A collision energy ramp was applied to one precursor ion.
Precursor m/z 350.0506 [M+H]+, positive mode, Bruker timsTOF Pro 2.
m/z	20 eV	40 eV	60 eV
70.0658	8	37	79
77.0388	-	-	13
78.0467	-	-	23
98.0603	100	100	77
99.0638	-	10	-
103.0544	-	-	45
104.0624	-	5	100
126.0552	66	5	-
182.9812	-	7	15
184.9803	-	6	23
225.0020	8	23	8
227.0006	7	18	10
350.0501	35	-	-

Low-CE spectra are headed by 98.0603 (C5H8NO+); high-CE spectra are headed by 104.0624 (C8H8+).
Q: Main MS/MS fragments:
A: 225.0020 C9H10BrN2+; 182.9812 C8H8Br+; 104.0624 C8H8+; 103.0544 C8H7+; 98.0603 C5H8NO+; 77.0388 C6H5+; 70.0658 C4H8N+
Q: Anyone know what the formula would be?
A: C15H16BrN3O2
Q: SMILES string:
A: Cc1cc(-c2noc(C3CCC(=O)NC3)n2)cc(C)c1Br
